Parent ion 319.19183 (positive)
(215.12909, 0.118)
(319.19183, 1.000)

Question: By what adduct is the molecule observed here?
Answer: [M+H]+
Question: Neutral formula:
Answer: C20H22N4
Question: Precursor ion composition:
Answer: C20H23N4+
Question: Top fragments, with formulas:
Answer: 215.12909 C12H15N4+
Question: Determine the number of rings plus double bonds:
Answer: 12
Question: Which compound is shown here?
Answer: importazole
Question: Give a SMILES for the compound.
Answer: CC(Nc1nc(N2CCCC2)nc2ccccc12)c1ccccc1
Question: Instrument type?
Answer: Orbitrap ID-X
Question: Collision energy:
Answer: NCE 20%
